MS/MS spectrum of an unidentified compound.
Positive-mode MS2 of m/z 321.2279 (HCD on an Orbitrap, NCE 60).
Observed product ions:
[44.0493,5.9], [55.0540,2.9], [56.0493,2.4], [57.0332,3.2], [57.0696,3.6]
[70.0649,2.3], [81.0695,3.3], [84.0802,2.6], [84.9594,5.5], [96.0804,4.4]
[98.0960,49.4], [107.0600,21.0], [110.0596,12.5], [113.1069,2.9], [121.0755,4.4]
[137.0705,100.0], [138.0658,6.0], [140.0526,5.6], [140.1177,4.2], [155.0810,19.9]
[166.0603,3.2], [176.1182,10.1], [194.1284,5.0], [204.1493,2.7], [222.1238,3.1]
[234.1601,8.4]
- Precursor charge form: [M+H]+
- Which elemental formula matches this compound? C17H28N4O2
- Propose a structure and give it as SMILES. C1CCN(Cc2n[nH]c3c2COCC3)C(CN2CCOCC2)C1
